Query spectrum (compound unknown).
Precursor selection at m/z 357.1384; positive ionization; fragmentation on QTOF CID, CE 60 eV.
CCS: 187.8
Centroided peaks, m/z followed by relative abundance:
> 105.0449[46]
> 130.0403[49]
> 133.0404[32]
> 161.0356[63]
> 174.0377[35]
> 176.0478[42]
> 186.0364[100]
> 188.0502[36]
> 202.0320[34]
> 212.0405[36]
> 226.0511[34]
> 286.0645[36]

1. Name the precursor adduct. [M+H]+
2. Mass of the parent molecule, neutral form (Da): 356.1307
3. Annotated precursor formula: C18H21N4O2S+
4. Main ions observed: 286.0645 C14H12N3O2S+, 212.0405 C12H8N2S+, 161.0356 C8H5N2O2+, 133.0404 C7H5N2O+, 130.0403 C7H4N3+, 105.0449 C6H5N2+
5. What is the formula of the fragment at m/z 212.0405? C12H8N2S+
6. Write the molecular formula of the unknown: C18H20N4O2S
7. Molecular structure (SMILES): c1(C)noc2nc(-c3cc(C)sc3C)cc(C(=O)N3CCC(N)C3)c12
